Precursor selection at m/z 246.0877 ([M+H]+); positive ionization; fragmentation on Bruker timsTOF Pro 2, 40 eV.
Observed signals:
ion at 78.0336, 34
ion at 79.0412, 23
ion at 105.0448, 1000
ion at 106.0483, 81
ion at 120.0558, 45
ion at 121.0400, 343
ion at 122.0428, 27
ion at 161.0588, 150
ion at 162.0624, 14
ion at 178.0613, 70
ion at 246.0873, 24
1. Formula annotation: C12H11N3O3
2. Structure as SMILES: O=C(OCc1nc(-c2cccnc2)no1)C1CC1
